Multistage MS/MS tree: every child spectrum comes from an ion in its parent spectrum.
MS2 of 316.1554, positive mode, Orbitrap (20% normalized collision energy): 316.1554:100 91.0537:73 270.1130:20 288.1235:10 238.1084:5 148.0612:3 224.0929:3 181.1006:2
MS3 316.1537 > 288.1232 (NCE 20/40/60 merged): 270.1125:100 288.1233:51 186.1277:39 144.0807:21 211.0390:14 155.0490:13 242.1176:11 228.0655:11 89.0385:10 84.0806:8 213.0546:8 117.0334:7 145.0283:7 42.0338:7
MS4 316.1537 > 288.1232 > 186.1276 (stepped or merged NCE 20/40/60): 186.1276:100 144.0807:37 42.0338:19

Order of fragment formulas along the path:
C19H18N5+ -(C2H4)-> C17H14N5+
Which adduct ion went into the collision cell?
[M+H]+
What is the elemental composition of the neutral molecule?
C19H17N5
Structural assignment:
N#Cc1cnc(N(Cc2ccccc2)Cc2ccccc2)nc1N
